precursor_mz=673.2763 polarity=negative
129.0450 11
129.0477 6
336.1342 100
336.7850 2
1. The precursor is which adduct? [2M-H]-
2. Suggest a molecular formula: C17H18F3N3O
3. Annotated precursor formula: C34H35F6N6O2-
4. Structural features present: amide, benzene ring, trifluoromethyl
5. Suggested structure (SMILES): O=C(NCC1CCCC(C(F)(F)F)C1)c1cnnc2ccccc12
6. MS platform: Bruker timsTOF Pro 2
7. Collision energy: stepped 20/40/60 eV
8. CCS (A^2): 243.6
